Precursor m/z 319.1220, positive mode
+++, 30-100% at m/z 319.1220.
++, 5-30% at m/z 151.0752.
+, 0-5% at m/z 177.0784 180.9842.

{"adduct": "[M+H]+", "candidate_formulas": "C15H18N4O2S (-1.0 ppm), C17H19ClN2O2 (+3.8 ppm), C12H25ClFO4P (-5.0 ppm); 28 CHNOPSFCl formulas within 5 ppm", "formula": "C15H18N4O2S", "fragments": "151.0752 C9H11O2+", "groups": "methoxy; benzene ring", "smiles": "COc1ccc(Cc2nn3c(C(C)C)nnc3s2)cc1OC", "instrument": "Orbitrap ID-X", "collision_energy": "NCE 20"}
